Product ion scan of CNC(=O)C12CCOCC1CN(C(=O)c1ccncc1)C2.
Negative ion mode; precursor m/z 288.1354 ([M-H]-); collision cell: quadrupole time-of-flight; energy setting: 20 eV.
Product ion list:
120.0443	3.4
121.0398	27.3
154.0881	38.6
201.1023	91.6
202.1099	6.7
213.1039	30.0
231.1132	30.3
288.1350	100.0
